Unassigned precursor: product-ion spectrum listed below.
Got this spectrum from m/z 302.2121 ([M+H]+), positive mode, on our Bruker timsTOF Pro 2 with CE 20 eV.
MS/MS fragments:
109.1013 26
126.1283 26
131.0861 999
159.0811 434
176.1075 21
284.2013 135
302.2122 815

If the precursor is [M+H]+, then M = 302.2121 - 1.0073 = 301.2048 Da.
9 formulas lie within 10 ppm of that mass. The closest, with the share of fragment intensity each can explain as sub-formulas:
C19H27NO2 +2.1 ppm, 100%
C9H25F2N7O2 +3.5 ppm, 35%
C14H28ClN5 +5.0 ppm, 31%
C14H27F4NO +6.5 ppm, 8%
C12H24FN7O +7.3 ppm, 11%
Top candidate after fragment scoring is C19H27NO2 at +2.1 ppm with RDBE 7.
Formulas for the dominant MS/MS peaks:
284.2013 C19H26NO+, loss of water (H2O)
159.0811 C11H11O+, loss of C8H17NO
131.0861 C10H11+, loss of C9H17NO2
Confirmed: Cc1ccccc1C1(C(=O)NCC2CCCC(CO)C2)CC1 (C19H27NO2).
